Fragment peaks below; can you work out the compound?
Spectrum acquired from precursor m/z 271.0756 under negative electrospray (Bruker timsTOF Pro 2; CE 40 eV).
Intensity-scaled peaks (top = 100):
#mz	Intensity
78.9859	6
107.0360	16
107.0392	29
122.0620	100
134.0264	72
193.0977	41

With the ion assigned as [M-H]-, the free molecule has mass 271.0756 + 1.0073 = 272.0829.
With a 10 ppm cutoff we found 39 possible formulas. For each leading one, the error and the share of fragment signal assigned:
C11H16N2O4S -0.7 ppm, 100%
C10H14FN4O2P -3.5 ppm, 100%
C8H17FN2O5S -4.9 ppm, 100%
C9H15F3N2O2S +8.2 ppm, 100%
C9H13FN6OS -9.9 ppm, 98%
Tie-break: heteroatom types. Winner C11H16N2O4S (-0.7 ppm, RDBE 5); runner-up C10H14FN4O2P needs more element kinds.
Fragment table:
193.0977 C10H13N2O2-, loss of CH2O2S
134.0264 C7H4NO2-, loss of C4H11NO2S
122.0620 C7H8NO-, loss of C4H7NO3S
107.0392 C6H5NO-, loss of C5H10NO3S
78.9859 CH3O2S-, loss of C10H12N2O2
Q: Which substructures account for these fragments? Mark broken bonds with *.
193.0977 *N(C)CC(=O)Nc1cccc(OC)c1
134.0264 *Oc1cccc(NC(*)=O)c1
122.0620 *Nc1cccc(OC)c1
107.0392 *Nc1cccc(O*)c1
What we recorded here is N-(3-methoxyphenyl)-2-(N-methylmethanesulfonamido)acetamide, with formula C11H16N2O4S and SMILES COc1cccc(NC(=O)CN(C)S(C)(=O)=O)c1.
